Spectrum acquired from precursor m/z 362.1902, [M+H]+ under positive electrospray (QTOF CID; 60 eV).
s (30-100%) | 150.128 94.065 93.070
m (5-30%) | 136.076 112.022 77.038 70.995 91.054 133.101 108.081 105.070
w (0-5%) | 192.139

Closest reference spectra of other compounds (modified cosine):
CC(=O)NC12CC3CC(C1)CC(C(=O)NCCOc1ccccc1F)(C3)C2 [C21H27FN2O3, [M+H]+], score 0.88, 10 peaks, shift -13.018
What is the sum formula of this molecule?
C19H27N3O2S
Number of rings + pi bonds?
8
Output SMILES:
CC(=O)NC12CC3CC(C1)CC(C(=O)N(C)Cc1csc(C)n1)(C3)C2
